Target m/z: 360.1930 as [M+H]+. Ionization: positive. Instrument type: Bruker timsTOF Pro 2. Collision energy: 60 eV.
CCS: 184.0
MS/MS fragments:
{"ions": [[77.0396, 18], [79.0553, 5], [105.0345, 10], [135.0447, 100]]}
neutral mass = 359.1845
precursor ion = C19H26N3O4+
fragments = 135.0447 C8H7O2+, 105.0345 C7H5O+, 79.0553 C6H7+, 77.0396 C6H5+
diagnostic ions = 135.0447 = methylenedioxybenzyl or methoxybenzoyl; 77.0396 = phenyl
formula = C19H25N3O4
rdbe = 9
groups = alcohol; tertiary amine; benzene ring; piperidine; imidazole
smiles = OC(COCc1ccc2c(c1)OCO2)CN1CCC(c2c[nH]cn2)CC1
